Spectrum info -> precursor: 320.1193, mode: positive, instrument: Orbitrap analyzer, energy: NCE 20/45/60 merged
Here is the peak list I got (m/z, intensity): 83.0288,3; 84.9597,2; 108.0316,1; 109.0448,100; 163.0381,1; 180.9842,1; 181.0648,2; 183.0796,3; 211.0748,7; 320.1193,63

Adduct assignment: [M+H]+
Which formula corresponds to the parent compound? C19H14FN3O
Formula, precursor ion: C19H15FN3O+
Predicted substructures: benzene ring, pyrazole, aryl fluoride
In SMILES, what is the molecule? c1cccc(F)c1Cn1ccn2nc(-c3ccccc3)cc2c1=O
